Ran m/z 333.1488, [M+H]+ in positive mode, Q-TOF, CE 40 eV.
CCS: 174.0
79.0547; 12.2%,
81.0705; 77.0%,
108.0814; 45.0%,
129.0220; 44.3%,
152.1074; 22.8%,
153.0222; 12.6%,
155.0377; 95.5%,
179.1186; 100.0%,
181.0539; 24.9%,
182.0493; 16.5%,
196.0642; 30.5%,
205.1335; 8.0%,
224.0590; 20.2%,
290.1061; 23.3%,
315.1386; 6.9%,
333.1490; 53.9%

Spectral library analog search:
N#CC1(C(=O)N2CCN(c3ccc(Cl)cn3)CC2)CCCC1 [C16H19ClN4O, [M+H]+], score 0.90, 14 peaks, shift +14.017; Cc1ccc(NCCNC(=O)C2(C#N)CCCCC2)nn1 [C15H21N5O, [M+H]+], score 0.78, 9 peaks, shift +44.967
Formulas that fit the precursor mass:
C17H21ClN4O (+3.4 ppm), C13H25N4O2PS (-6.2 ppm), C14H25ClN4OS (-6.7 ppm), C13H27F2O3PS (+8.6 ppm); 56 CHNOPSFCl formulas within 10 ppm
Chemical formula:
C17H21ClN4O
Q: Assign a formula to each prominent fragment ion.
179.1186 C10H15N2O+; 155.0377 C7H8ClN2+; 81.0705 C6H9+
Detected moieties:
amide, nitrile, pyridine, piperazine, aryl chloride
Structure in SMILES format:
N#CC1(C(=O)N2CCN(c3ccc(Cl)cn3)CC2)CCCCC1
Library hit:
1-[4-(5-chloropyridin-2-yl)piperazine-1-carbonyl]cyclohexane-1-carbonitrile
